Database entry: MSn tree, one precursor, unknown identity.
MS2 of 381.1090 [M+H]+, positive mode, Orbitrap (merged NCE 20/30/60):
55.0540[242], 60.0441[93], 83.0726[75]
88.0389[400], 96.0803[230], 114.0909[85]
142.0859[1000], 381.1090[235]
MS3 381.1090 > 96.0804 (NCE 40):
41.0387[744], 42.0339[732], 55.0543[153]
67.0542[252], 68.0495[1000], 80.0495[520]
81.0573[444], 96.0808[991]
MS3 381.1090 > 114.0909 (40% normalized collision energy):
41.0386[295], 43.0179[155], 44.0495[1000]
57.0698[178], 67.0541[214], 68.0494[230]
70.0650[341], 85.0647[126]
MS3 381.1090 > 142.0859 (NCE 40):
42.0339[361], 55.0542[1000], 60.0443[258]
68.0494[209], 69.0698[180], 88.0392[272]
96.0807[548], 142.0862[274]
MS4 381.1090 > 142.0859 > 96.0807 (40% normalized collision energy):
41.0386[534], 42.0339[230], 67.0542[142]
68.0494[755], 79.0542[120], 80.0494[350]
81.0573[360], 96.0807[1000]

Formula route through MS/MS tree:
C15H20F3N2O4S+ -(C9H10F3NO4S)-> C6H10N+
C15H20F3N2O4S+ -(C9H8F3NO3S)-> C6H12NO+
C15H20F3N2O4S+ -(C8H8F3NO2S)-> C7H12NO2+ -(CH2O2)-> C6H10N+
Write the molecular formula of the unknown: C15H19F3N2O4S
Predicted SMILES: Cc1cc(C(F)(F)F)ccc1S(=O)(=O)NC1CCN(CC(=O)O)CC1
